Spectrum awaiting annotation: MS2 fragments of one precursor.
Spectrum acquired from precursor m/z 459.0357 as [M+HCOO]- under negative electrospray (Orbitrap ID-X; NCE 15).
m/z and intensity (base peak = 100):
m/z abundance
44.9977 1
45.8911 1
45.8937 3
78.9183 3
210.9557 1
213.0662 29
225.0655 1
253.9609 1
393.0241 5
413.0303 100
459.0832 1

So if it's [M+HCOO]-, the molecule itself is 459.0357 - 44.9982 = 414.0375 Da.
Elemental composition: C20H16BrFN2O2, -1.0 ppm, RDBE 13.
Explaining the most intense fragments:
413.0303 C20H15BrFN2O2-, loss of formic acid from the adduct (CH2O2)
393.0241 C20H14BrN2O2-, loss of CH3FO2
213.0662 C12H9N2O2-, loss of C9H8BrFO2
78.9183 Br-, loss of C21H17FN2O4; bromide
Parts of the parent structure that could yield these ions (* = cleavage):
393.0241 *c1cc(C2CC2NC(=O)c2cn(C)c(=O)c3ccccc23)ccc1Br
213.0662 *C(*)NC(=O)c1cn(C)c(=O)c2ccccc12
Match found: C20H16BrFN2O2 / c1(F)cc(C2CC2NC(=O)c2cn(C)c(=O)c3ccccc23)ccc1Br
